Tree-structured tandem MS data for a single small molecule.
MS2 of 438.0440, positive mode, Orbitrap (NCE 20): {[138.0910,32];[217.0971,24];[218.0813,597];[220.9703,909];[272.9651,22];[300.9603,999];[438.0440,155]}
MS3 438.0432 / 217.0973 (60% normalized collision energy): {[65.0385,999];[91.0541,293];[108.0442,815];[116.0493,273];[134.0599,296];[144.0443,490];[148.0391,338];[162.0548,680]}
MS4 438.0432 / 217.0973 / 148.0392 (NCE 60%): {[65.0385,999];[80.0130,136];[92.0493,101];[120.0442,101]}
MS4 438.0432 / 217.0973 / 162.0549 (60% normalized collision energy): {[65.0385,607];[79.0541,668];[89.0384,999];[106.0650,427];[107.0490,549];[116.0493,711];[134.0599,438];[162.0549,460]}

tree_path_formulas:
C19H18Cl2N3O3S+, minus C7H5Cl2NOS gives C12H13N2O2+, minus C4H7N gives C8H6NO2+
C19H18Cl2N3O3S+, minus C7H5Cl2NOS gives C12H13N2O2+, minus C3H5N gives C9H8NO2+
In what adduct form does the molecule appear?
[M+H]+
Which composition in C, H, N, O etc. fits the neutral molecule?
C19H17Cl2N3O3S
Assigned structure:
CCOc1ccc(NC(=O)C2CC(=O)N=C(Nc3ccc(Cl)c(Cl)c3)S2)cc1
